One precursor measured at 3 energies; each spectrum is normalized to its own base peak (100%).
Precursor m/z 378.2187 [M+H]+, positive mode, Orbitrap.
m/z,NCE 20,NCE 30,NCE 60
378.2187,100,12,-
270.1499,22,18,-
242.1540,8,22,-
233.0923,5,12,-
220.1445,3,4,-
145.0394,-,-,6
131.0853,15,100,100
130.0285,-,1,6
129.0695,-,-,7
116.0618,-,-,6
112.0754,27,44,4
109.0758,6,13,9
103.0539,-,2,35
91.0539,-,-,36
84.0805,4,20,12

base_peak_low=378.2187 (C23H28N3O2+); base_peak_high=131.0853 (C10H11+)
What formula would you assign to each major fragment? 270.1499 C17H20NO2+; 242.1540 C16H20NO+; 131.0853 C10H11+; 112.0754 C6H10NO+; 109.0758 C6H9N2+; 103.0539 C8H7+; 91.0539 C7H7+; 84.0805 C5H10N+. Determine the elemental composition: C23H27N3O2. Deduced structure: Cc1ccc(NC(=O)C2CCCN(C(=O)C3(c4ccccc4)CCC3)C2)nc1.
